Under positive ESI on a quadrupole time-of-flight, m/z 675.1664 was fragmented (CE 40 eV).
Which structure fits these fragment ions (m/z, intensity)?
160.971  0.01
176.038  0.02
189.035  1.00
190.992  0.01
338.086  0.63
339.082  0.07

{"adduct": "[2M+H]+", "formula": "C16H16FNO4S", "fragments": "338.086 C16H17FNO4S+, 189.035 C11H6FO2+", "smiles": "CC1CN(C(=O)c2ccc(-c3ccccc3F)o2)CCS1(=O)=O", "name": "4-[5-(2-fluorophenyl)furan-2-carbonyl]-2-methyl-1lambda6-thiomorpholine-1,1-dione"}
